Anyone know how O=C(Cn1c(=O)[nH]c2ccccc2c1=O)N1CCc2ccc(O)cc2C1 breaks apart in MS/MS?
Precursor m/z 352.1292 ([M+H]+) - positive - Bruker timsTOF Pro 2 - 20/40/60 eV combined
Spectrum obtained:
strong (>30%): 146.024 [C8H4NO2+] 150.092 [C9H12NO+] 175.051 [C9H7N2O2+] 203.046 [C10H7N2O3+]
medium (5-30%): 90.034 [C6H4N+] 121.065 [C8H9O+] 352.130 [C19H18N3O4+]
weak (<5%): 105.070 [C8H9+]
CCS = 182.0
